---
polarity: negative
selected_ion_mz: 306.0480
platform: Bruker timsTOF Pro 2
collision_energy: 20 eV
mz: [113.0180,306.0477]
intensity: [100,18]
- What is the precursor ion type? [M-H]-
- Which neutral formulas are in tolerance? C6H16Cl2FN7S (+1.2 ppm), C14H14ClN3OS (+2.2 ppm), C9H14N3O7P (-5.4 ppm), C7H15ClFN3O7 (-9.7 ppm); 67 CHNOPSFCl formulas within 10 ppm
- Predicted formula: C14H14ClN3OS
- Seeing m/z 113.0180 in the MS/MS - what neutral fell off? C10H8ClNO
- What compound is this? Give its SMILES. Cc1cnc(NC(=O)NC2CCc3cc(Cl)ccc32)s1
